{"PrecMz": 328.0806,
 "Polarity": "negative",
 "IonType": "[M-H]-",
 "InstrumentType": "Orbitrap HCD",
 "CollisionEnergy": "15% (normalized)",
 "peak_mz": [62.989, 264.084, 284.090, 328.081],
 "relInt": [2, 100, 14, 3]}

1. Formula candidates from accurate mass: C15H14F3NO4 (+1.2 ppm), C11H19ClF2N3O2P (+2.2 ppm), C12H15F4NO5 (-2.3 ppm), C10H18ClF2N5OS (-3.0 ppm), C11H16FN7S2 (-4.2 ppm); 33 CHNOPSFCl formulas within 5 ppm
2. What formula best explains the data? C15H14F3NO4
3. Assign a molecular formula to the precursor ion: C15H13F3NO4-
4. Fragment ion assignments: 284.090 C14H13F3NO2-; 264.084 C14H12F2NO2-
5. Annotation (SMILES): O=C(C1COc2ccccc21)N1CCC(C(=O)O)(C(F)(F)F)C1
